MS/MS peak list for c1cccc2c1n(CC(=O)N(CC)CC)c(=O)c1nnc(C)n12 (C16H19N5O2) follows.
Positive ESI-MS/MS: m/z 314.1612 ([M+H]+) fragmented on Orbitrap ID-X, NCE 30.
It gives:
  74.0962 (10) = C4H12N+
  91.0540 (2)
  172.0505 (2)
  213.0770 (100) = C11H9N4O+
  241.0719 (51) = C12H9N4O2+
  314.1599 (7) = C16H20N5O2+
